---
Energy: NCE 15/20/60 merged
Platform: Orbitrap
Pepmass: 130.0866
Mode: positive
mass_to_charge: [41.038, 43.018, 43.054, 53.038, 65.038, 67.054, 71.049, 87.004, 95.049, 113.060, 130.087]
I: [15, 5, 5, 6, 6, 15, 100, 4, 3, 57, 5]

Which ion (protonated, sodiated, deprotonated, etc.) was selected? [M+H]+. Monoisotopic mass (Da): 129.0790. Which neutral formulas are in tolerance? C6H11NO2 (+2.7 ppm). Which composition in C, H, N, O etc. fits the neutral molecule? C6H11NO2. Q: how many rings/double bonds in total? 2. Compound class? Organic acids and derivatives > Carboxylic acids and derivatives > Amino acids, peptides, and analogues. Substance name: vigabatrin. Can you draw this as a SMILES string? C=CC(N)CCC(=O)O.
